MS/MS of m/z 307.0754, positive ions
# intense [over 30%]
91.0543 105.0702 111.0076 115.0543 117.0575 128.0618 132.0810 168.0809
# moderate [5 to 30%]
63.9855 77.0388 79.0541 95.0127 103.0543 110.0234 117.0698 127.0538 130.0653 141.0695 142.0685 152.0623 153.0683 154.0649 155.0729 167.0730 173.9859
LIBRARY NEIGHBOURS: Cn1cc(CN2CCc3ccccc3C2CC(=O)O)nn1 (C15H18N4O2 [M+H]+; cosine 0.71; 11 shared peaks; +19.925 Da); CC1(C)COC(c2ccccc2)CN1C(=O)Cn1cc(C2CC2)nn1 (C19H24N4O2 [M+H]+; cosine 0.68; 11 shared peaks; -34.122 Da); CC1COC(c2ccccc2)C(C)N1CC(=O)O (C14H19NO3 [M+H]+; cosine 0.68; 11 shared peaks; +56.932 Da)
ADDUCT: [M+H]+
FORMULA: C14H14N2O4S
DIAGNOSTIC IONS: 91.0543 = benzyl/tropylium; 77.0388 = phenyl
GROUPS: amide, sulfonamide, benzene ring, furan
NAME: 5-(1,2,3,4-tetrahydroisoquinoline-2-carbonyl)furan-2-sulfonamide
SMILES: NS(=O)(=O)c1ccc(C(=O)N2CCc3ccccc3C2)o1
INSTRUMENT: Bruker timsTOF Pro 2
COLLISION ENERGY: 60 eV
CCS: 172.0
